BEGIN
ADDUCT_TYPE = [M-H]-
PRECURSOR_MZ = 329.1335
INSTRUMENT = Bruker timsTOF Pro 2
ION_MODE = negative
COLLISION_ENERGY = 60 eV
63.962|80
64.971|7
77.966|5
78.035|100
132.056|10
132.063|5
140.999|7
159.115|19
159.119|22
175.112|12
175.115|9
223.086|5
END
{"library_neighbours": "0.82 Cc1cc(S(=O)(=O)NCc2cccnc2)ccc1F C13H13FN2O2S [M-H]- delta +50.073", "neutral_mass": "330.1402", "formula": "C18H22N2O2S", "smiles": "O=S(=O)(NCc1ccncc1)c1ccc(C2CCCCC2)cc1"}
